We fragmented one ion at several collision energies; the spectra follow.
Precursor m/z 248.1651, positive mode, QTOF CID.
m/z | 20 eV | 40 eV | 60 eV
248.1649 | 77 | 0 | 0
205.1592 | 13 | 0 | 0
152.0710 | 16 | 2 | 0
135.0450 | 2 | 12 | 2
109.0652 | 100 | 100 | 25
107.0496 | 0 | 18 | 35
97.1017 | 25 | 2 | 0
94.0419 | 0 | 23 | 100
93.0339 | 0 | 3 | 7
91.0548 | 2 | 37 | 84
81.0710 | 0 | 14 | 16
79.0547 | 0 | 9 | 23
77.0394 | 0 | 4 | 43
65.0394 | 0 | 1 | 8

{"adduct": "[M+H]+", "formula": "C15H21NO2", "smiles": "Cc1ccc(C(N)=O)cc1OCCC1CCCC1"}
